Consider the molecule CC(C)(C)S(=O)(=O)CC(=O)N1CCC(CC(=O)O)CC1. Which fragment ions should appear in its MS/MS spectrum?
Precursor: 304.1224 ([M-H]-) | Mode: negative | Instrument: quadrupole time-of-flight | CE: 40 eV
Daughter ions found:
142.087 100 C7H12NO2-
161.028 72 C6H9O3S-
103.957 22 C2O3S-
140.071 3 C7H10NO2-
78.986 3 CH3O2S-
